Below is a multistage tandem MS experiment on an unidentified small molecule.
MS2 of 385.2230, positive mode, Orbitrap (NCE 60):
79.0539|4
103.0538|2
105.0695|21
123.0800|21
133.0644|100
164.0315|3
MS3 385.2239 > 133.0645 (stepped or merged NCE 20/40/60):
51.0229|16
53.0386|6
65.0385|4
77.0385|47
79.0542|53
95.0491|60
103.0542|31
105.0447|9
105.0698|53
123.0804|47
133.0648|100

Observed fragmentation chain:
C21H29N4O3+ -(C12H20N4O2)-> C9H9O+
- Give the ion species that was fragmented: [M+H]+
- So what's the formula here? C21H28N4O3
- Which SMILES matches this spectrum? C1CCC(C(=O)Nc2ccn(CCOC)n2)CN1C(=O)c1cc(C)cc(C)c1
